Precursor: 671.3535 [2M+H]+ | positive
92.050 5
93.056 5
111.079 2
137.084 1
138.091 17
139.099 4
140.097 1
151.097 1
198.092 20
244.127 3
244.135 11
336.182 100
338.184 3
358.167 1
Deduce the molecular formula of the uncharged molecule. C19H21N5O. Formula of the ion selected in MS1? C38H43N10O2+. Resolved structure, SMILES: Cc1nnc2n1CCN(Cc1ccc(OCc3ccccn3)cc1)C2. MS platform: Bruker timsTOF Pro 2. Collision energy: 60 eV. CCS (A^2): 256.8.
